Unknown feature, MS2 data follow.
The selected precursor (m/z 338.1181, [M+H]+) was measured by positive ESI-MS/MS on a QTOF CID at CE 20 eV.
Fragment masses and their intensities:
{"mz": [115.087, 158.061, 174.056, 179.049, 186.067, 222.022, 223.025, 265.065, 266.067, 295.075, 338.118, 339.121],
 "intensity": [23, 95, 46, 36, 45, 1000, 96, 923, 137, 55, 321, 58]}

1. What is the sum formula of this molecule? C15H19N3O4S
2. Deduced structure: o1cc(-c2ccc(S(=O)(=O)N(C)CC(=O)N(C)C)cc2)nc1C
